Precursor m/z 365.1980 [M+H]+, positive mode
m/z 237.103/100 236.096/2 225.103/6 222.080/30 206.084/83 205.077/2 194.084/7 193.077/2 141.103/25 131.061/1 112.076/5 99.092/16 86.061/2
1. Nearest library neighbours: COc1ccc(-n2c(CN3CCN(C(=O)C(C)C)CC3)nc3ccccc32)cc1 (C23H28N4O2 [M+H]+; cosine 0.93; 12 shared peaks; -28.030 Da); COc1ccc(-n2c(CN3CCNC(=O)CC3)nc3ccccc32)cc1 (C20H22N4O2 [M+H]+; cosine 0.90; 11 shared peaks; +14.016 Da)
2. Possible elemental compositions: C18H33FO2S2 (+0.3 ppm), C13H26ClFN8O (+1.4 ppm), C21H24N4O2 (+2.2 ppm), C13H29ClN8S (-4.7 ppm), C19H23F3N4 (+8.9 ppm); 49 CHNOPSFCl formulas within 10 ppm
3. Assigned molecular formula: C21H24N4O2
4. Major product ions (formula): 237.103 C15H13N2O+; 222.080 C14H10N2O+; 206.084 C14H10N2+
5. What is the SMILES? COc1ccc(-n2c(CN3CCN(C(C)=O)CC3)nc3ccccc32)cc1
6. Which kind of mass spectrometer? Bruker timsTOF Pro 2
7. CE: 40 eV
8. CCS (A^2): 188.2
